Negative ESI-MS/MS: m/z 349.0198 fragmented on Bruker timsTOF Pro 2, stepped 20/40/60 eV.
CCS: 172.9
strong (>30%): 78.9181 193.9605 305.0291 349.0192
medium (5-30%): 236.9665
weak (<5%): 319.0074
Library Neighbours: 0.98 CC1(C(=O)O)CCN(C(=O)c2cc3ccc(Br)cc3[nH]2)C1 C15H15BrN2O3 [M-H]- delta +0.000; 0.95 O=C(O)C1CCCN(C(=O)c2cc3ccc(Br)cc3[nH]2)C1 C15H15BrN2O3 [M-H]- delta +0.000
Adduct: [M-H]-
Formula: C15H15BrN2O3
Precursor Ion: C15H14BrN2O3-
Diagnostic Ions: 78.9181 = bromide
Groups: carboxylic acid; amide; benzene ring; indole; pyrrolidine; aryl bromide
Name: 1-(5-bromo-1H-indole-2-carbonyl)-3-methylpyrrolidine-3-carboxylic acid
Smiles: CC1(C(=O)O)CCN(C(=O)c2cc3cc(Br)ccc3[nH]2)C1
